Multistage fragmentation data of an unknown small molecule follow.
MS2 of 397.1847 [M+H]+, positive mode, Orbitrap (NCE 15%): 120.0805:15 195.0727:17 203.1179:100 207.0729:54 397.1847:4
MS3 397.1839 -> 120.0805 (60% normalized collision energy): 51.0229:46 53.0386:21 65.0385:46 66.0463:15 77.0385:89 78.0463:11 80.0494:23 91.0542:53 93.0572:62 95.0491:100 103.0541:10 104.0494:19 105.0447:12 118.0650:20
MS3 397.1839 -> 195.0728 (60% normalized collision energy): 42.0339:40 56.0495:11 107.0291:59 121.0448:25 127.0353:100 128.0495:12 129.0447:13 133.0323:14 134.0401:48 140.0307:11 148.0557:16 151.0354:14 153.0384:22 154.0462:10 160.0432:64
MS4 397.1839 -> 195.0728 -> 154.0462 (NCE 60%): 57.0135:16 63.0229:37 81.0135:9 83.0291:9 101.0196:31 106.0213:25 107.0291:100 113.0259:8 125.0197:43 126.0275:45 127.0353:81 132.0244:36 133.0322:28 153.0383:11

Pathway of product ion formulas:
C22H23F2N4O+ -(C14H13F2N3O)-> C8H10N+
C22H23F2N4O+ -(C12H14N2O)-> C10H9F2N2+ -(C2H3N)-> C8H6F2N+
{"formula": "C22H22F2N4O", "smiles": "Cn1cc(CNc2cccc(CN3CCCC3=O)c2)c(-c2cc(F)ccc2F)n1"}
